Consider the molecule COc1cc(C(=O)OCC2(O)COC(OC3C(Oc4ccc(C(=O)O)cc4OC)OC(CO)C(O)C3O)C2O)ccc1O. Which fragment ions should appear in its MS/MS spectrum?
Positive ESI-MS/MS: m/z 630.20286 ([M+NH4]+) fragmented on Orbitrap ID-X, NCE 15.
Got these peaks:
m/z | Relative intensity % | assignment
97.02816 | 25 | C5H5O2+
151.03950 | 2 | C8H7O3+
181.04970 | 2 | C9H9O4+
247.06007 | 99 | C13H11O5+
265.07062 | 100 | C13H13O6+
283.08151 | 39 | C13H15O7+
